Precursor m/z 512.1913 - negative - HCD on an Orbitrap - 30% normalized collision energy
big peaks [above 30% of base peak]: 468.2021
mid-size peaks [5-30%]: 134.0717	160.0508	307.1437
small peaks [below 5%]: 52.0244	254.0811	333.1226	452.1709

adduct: [M-H]-
formula: C28H27N5O5
fragments: 468.2021 C27H26N5O3-; 307.1437 C19H19N2O2-; 160.0508 C8H6N3O-
rdbe: 18
class: Anilides
name: Avoralstat
smiles: C=Cc1cc(C(=O)Nc2ccc(C(=N)N)cc2)c(-c2ccc(C(=O)NCC3CC3)nc2C(=O)O)cc1OC
